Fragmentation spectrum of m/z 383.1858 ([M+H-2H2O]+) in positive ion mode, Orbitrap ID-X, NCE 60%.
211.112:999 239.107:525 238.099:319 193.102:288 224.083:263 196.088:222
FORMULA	C23H30O7
FRAGMENTS	239.107 C16H15O2+, 238.099 C16H14O2+, 224.083 C15H12O2+, 211.112 C15H15O+, 196.088 C14H12O+, 193.102 C15H13+
SMILES	COC(=O)C1(C)CCC(=O)C2(C)c3c(O)cc(C(C)C)cc3C(O)C(OC(C)=O)C12
